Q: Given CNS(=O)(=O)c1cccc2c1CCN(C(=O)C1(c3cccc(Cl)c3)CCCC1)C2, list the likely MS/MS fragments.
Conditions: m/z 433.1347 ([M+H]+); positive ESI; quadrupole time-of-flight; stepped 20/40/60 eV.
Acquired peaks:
103.055/4.7
115.055/3.6
117.070/2.7
125.016/31.4
178.078/2.8
179.064/21.7
206.098/2.5
227.063/5.6
227.086/7.4
245.133/5.8
274.160/2.1
281.110/4.0
310.136/3.6
338.132/2.9
433.136/100.0
